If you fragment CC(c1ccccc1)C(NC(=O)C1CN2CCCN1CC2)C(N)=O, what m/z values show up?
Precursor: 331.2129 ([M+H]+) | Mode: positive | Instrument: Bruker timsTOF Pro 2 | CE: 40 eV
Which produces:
331.2133; 75 C18H27N4O2+ / 286.1920; 100 C17H24N3O+ / 258.1594; 14 C15H20N3O+ / 230.1659; 23 C14H20N3+ / 146.0971; 82 C10H12N+ / 134.0969; 44 C9H12N+ / 125.1081; 78 C7H13N2+ / 113.1078; 19 C6H13N2+ / 105.0706; 18 C8H9+ / 97.0766; 62 C5H9N2+ / 85.0764; 71 C4H9N2+ / 82.0657; 23 C5H8N+
CCS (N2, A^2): 182.6
